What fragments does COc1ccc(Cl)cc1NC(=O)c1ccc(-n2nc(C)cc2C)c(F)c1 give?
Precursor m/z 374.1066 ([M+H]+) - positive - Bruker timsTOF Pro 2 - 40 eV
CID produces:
small (up to 5%) | 359.0839
medium (5 to 30%) | 189.0827; 330.0811; 331.0885; 342.0811; 374.1073
large (over 30%) | 190.0907; 217.0779
Ion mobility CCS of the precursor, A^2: 196.5
